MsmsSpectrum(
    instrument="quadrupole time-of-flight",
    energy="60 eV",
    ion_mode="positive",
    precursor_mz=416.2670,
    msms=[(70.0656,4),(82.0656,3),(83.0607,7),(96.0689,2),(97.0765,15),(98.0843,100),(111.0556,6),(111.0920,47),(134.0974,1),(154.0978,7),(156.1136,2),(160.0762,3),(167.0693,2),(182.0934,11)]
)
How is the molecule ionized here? [M+H]+
What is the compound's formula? C22H33N5O3
SMILES: Cc1cccc(NC(=O)CN2CCN(CC(=O)NC(=O)NC3CCCC3)CC2)c1C
Name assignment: 2-(4-{2-[(cyclopentylcarbamoyl)amino]-2-oxoethyl}piperazin-1-yl)-N-(2,3-dimethylphenyl)acetamide
